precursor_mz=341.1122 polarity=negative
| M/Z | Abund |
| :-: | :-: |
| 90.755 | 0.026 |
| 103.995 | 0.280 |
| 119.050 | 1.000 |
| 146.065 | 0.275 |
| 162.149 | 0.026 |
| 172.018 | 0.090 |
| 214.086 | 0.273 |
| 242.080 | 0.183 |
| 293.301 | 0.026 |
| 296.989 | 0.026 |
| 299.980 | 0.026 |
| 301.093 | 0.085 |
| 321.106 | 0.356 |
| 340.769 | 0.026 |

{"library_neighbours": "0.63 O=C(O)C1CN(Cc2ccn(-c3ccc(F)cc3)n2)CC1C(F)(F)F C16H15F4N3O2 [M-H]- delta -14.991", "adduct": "[M-H]-", "formula": "C16H17F3N2O3", "fragments": "321.106 C16H15F2N2O3-, 214.086 C13H12NO2-, 119.050 C8H7O-, 103.995 C3F2NO-", "rdbe": "8", "groups": "amide, lactam, phenol, benzene ring, trifluoromethyl", "smiles": "O=C1CC(C(=O)N2CCc3ccc(O)cc3C2)CN1CC(F)(F)F", "instrument": "Bruker timsTOF Pro 2", "collision_energy": "40 eV", "ccs": "180.6"}
